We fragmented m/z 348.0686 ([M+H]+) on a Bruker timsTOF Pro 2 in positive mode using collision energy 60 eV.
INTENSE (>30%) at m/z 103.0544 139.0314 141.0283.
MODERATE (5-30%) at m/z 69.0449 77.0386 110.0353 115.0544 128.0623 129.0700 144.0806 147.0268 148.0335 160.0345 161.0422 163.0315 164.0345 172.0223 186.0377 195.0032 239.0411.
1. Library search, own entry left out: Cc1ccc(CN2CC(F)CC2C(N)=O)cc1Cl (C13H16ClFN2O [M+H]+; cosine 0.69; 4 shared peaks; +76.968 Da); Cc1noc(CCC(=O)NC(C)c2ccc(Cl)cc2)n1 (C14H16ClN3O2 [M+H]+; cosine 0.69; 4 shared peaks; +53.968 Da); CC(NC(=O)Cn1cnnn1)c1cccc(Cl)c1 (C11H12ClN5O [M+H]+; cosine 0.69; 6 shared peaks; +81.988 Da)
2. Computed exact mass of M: 347.0608
3. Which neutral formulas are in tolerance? C10H17ClF2N3O4P (0.0 ppm), C15H14ClN5OS (+1.6 ppm), C12H11F6NO4 (+6.0 ppm), C9H19Cl2N5O3S (+7.9 ppm); 101 CHNOPSFCl formulas within 10 ppm
4. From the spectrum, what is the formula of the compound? C15H14ClN5OS
5. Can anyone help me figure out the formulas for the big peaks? 172.0223 C10H6NS+; 139.0314 C8H8Cl+; 110.0353 C4H4N3O+; 103.0544 C8H7+; 77.0386 C6H5+
6. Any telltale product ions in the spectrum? 77.0386 = phenyl
7. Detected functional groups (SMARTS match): amide; benzene ring; thiazole; aryl chloride
8. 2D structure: c1ccc(C)c(Cl)c1Cc1cnc(NC(=O)c2n[nH]nc2C)s1
